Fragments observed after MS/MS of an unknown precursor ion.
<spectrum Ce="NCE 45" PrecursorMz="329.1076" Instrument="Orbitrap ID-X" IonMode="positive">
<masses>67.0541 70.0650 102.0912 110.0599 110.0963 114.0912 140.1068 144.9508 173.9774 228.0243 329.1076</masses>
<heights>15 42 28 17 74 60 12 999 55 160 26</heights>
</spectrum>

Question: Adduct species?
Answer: [M+H]+
Question: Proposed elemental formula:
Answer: C15H21ClN2O2S
Question: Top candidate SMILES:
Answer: C1CN(C2CCN(C(=O)c3ccc(Cl)s3)CC2)CC1OC
